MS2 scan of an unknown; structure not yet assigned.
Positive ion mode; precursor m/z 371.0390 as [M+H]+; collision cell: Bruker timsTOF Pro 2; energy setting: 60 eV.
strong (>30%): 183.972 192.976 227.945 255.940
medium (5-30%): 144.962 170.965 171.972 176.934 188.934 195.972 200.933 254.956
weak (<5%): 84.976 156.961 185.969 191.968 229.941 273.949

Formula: C16H16Cl2N2O2S
Rdbe: 9
Smiles: CC1(C)CN(C(=O)c2csc(-c3ccc(Cl)c(Cl)c3)n2)CCO1
